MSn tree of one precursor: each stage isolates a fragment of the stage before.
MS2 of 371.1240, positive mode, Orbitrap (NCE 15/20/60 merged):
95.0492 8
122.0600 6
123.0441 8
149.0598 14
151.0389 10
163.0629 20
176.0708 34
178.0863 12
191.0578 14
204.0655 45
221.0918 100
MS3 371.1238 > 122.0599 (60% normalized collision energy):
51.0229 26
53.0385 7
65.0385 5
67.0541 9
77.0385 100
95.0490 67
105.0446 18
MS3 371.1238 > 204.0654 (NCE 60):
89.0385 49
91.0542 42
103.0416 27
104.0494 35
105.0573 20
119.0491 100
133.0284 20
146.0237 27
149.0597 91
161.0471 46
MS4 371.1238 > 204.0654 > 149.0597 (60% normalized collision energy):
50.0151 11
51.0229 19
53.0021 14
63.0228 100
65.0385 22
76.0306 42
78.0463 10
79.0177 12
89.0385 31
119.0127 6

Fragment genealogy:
C19H19N2O6+ -(C12H11NO5)-> C7H8NO+
C19H19N2O6+ -(C8H9NO3)-> C11H10NO3+ -(C2HNO)-> C9H9O2+
Which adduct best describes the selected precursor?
[M+H]+
Assigned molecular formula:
C19H18N2O6
Elucidated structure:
COc1ccc(OC)c2[nH]c(C(=O)NC(C(=O)O)c3ccc(O)cc3)cc12
